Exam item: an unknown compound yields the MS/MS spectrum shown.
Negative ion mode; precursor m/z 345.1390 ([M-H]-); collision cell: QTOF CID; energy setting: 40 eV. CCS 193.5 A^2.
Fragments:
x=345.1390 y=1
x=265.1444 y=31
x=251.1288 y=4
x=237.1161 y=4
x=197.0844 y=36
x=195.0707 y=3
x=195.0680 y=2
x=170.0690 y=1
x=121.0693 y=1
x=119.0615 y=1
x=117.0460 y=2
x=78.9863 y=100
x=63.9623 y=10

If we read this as [M-H]-, the neutral should be 345.1390 + 1.0073 = 346.1463 Da.
Even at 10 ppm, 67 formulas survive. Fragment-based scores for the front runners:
C17H22N4O2S -0.2 ppm, 99%
C13H27FO7S +0.4 ppm, 98%
C14H23FN4O3S -3.5 ppm, 99%
C16H26O6S +3.7 ppm, 98%
Fragment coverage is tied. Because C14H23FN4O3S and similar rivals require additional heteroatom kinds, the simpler C17H22N4O2S is chosen (-0.2 ppm; RDBE 9).
The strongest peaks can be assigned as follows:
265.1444 C16H17N4-, loss of CH4O2S
251.1288 C15H15N4-, loss of C2H6O2S
197.0844 C11H9N4-, loss of C6H12O2S
78.9863 CH3O2S-, loss of C16H18N4
63.9623 O2S-, loss of C17H21N4
Give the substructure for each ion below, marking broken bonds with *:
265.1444 *CC1CCN(c2cc(Nc3ccccc3)ncn2)CC1
251.1288 *C1CCN(c2cc(Nc3ccccc3)ncn2)CC1
78.9863 *S(C)(=O)=O
Verdict: C1CN(c2cc(Nc3ccccc3)ncn2)CCC1CS(C)(=O)=O (formula C17H22N4O2S).
